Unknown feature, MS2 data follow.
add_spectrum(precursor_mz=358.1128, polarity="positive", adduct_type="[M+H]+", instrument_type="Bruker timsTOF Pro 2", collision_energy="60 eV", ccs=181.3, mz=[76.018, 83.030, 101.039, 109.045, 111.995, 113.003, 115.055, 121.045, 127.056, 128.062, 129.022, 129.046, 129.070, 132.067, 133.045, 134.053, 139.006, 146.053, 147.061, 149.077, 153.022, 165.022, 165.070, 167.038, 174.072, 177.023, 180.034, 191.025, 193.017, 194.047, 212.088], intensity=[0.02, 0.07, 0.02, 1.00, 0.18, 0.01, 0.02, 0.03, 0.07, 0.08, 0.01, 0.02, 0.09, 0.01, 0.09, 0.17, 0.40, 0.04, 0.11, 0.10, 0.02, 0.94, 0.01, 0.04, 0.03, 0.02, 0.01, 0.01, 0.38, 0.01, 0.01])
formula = C19H17ClFN3O
smiles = O=c1cc(CN2CCCC2c2ccc(F)cc2)nc2ccc(Cl)cn12
